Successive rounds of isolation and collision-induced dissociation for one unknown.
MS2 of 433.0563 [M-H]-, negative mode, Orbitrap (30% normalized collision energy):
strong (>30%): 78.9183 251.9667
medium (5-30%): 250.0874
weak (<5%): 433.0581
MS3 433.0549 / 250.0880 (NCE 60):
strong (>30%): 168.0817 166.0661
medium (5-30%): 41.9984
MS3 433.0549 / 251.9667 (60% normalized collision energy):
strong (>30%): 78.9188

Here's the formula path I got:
C23H18BrN2O2-, minus C7H6BrN gives C16H12NO2-
C23H18BrN2O2-, minus C13H11N gives C10H7BrNO2-
{"formula": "C23H19BrN2O2", "smiles": "O=C(Nc1ccccc1Br)C1CC(=O)N(c2ccc3c4c(cccc24)CC3)C1"}
